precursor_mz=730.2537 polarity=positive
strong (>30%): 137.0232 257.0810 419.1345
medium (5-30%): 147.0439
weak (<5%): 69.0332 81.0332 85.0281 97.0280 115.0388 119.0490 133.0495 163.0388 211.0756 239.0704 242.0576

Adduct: [M+NH4]+
Neutral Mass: 712.2215
Formula: C32H40O18
Fragments: 419.1345 C21H23O9+, 257.0810 C15H13O4+, 239.0704 C15H11O3+, 147.0439 C9H7O2+, 137.0232 C7H5O3+
Class: Flavonoid glycosides
Np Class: Shikimates and Phenylpropanoids; Flavonoids
Name: Glucoquiritin apioside
Smiles: C1C(=O)c2ccc(OC3OC(CO)C(O)C(O)C3O)cc2OC1c1ccc(OC2OC(CO)C(O)C(O)C2OC2OCC(O)(CO)C2O)cc1
Instrument: Orbitrap ID-X
Collision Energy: merged NCE 15/20/60
